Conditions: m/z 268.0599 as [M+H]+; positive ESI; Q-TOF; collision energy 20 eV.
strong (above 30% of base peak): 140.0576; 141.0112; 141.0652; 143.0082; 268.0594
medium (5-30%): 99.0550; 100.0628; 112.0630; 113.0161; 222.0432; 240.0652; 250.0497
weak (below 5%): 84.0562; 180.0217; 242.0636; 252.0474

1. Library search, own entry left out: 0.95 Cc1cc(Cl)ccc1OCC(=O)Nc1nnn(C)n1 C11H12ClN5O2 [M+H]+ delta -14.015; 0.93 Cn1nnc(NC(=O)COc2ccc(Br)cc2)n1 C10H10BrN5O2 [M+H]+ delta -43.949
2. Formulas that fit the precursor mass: C10H10ClN5O2 (+1.2 ppm), C15H9NO4 (-2.0 ppm), C16H10FNS (+3.1 ppm), C9H18NO2PS2 (+3.6 ppm), C10H12F3NO2S (-5.5 ppm); 32 CHNOPSFCl formulas within 10 ppm
3. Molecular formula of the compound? C10H10ClN5O2
4. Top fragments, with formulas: 141.0112 C7H6ClO+, 140.0576 C4H6N5O+, 100.0628 C2H6N5+
5. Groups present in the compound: amide; benzene ring; aryl chloride
6. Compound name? 2-(4-chlorophenoxy)-N-(2-methyl-2H-1,2,3,4-tetrazol-5-yl)acetamide
7. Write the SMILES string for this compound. Cn1nnc(NC(=O)COc2ccc(Cl)cc2)n1
